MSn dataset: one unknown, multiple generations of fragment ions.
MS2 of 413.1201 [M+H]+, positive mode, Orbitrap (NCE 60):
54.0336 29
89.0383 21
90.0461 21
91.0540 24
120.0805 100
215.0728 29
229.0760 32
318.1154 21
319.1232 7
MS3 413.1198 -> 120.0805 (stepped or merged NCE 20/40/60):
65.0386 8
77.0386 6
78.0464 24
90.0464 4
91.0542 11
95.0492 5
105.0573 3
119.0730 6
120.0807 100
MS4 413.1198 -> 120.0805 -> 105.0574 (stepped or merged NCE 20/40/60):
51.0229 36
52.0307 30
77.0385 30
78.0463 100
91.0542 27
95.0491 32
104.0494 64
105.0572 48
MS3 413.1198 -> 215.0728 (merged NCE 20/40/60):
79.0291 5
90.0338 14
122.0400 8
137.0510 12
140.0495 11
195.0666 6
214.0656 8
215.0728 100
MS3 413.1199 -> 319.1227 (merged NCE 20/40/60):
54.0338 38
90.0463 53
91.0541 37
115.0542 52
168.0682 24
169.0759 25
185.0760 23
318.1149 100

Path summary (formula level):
C19H18FN6O2S+ -(C8H10N2O2S)-> C11H8FN4+
C19H18FN6O2S+ -(CH4NO2S)-> C18H14FN5+
formula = C19H17FN6O2S
smiles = CNS(=O)(=O)c1ccc(CNc2ccc3nnc(-c4ccccc4F)n3n2)cc1
